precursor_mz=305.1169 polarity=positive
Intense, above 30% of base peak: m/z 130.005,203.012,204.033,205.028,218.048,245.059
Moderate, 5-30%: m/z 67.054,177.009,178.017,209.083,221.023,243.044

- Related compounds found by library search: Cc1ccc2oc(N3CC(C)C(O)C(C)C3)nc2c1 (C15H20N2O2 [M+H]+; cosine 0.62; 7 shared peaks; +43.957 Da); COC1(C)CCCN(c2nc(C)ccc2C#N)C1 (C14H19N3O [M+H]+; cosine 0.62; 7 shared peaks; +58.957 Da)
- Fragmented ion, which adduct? [M+H]+
- what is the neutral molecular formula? C15H17ClN4O
- Can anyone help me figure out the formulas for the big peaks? 245.059 C12H10ClN4+, 205.028 C9H6ClN4+, 203.012 C9H4ClN4+
- Structural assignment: c12cc(Cl)ccn1c(C#N)c(N1CCCC1CC(C)O)n2
- MS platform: Orbitrap ID-X
- Energy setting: 60% (normalized)
